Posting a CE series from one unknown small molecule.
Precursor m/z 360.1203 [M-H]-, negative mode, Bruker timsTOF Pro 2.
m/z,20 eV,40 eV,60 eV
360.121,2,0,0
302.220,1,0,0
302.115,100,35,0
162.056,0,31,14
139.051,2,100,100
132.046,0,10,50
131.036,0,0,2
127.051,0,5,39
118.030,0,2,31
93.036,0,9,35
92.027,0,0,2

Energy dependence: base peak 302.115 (C15H16N3O4-) at low CE -> 139.051 (C6H7N2O2-) at high CE.
Q: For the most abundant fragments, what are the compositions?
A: 302.115 C15H16N3O4-; 162.056 C9H8NO2-; 139.051 C6H7N2O2-; 132.046 C8H6NO-; 127.051 C5H7N2O2-; 118.030 C7H4NO-; 93.036 C6H5O-
Q: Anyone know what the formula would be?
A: C17H19N3O6
Q: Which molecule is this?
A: 2-(4-{2-ethyl-1,3-dioxo-octahydroimidazo[1,5-a]pyrazine-7-carbonyl}phenoxy)acetic acid
Q: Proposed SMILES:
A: CCN1C(=O)C2CN(C(=O)c3ccc(OCC(=O)O)cc3)CCN2C1=O
